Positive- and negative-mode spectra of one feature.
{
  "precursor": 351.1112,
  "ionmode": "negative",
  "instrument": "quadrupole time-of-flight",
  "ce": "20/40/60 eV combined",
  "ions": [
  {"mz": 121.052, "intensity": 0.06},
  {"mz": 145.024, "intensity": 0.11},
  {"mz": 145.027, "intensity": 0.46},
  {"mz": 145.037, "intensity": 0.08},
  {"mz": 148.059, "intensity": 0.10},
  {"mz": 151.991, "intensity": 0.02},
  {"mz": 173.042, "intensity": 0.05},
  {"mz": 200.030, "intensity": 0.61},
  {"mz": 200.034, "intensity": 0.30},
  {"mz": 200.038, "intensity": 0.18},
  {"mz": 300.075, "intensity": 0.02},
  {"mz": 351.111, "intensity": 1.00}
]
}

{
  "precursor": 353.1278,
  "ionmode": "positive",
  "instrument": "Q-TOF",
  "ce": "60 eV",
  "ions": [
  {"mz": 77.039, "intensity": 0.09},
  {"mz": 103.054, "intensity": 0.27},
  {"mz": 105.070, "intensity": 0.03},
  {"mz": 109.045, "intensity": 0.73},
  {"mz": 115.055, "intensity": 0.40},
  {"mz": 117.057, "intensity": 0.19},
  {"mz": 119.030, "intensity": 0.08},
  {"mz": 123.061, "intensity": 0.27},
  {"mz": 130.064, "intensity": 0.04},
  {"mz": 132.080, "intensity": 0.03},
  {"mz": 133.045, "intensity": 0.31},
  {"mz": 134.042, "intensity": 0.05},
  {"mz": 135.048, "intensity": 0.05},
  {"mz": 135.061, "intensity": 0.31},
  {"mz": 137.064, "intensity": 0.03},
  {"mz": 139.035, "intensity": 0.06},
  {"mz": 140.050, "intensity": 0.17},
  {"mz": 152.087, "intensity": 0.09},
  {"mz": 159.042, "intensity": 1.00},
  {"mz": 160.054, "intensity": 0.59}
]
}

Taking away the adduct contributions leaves 352.1185 from 351.1112 as [M-H]-, 352.1205 from 353.1278 as [M+H]+.
1. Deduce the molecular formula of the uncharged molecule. C18H16F4N2O
2. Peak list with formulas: from the [M-H]- precursor, 145.027 C7H4F3-
3. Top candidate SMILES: FC(F)(F)c1cccc(CNC(=O)N2CCc3c(F)cccc3C2)c1
